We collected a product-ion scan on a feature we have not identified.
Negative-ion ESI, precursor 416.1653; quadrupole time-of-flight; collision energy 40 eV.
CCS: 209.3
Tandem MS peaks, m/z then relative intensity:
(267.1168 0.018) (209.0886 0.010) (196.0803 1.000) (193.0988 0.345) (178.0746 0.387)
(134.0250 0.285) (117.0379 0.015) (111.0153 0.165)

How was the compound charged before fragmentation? [M-H]-
Provide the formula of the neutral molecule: C21H27N3O4S
Name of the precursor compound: N-[5-({[(4-methoxyphenyl)carbamoyl]methyl}(methyl)carbamoyl)-4-methylthiophen-2-yl]-2,2-dimethylpropanamide
Predicted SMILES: COc1ccc(NC(=O)CN(C)C(=O)c2sc(NC(=O)C(C)(C)C)cc2C)cc1
